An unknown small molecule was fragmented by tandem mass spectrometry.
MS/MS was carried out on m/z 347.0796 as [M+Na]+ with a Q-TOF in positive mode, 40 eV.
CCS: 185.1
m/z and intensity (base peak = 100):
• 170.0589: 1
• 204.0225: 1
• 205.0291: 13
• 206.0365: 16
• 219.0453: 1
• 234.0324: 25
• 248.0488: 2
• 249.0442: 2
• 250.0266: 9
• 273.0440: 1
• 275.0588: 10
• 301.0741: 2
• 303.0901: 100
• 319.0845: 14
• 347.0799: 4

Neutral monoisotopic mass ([M+Na]+): 347.0796 - 22.9892 = 324.0904 Da
A 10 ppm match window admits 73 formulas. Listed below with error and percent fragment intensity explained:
C12H14FN6O2P +1.2 ppm, 92%
C8H19F2N2O7P +1.8 ppm, 90%
C11H10F2N8O2 +2.8 ppm, 100%
C13H16N4O4S +3.6 ppm, 99%
Tie-break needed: C13H16N4O4S = C11H10F2N8O2 on fragment coverage. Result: C13H16N4O4S (+3.6 ppm, RDBE 8).
MS2 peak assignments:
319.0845 C12H16N4NaO3S+, loss of carbon monoxide (CO)
303.0901 C12H16N4NaO2S+, loss of carbon dioxide (CO2)
275.0588 C12H11N4O2S+, loss of CH5NaO2
206.0365 C7H9N3NaOS+, loss of C6H7NO3
Fragment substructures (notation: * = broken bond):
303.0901 *c1cccc(CCNS(=O)(=O)c2cn(C)c(C)n2)n1
This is 6-[2-(1,2-dimethyl-1H-imidazole-4-sulfonamido)ethyl]pyridine-2-carboxylic acid (C13H16N4O4S): Cc1nc(S(=O)(=O)NCCc2cccc(C(=O)O)n2)cn1C
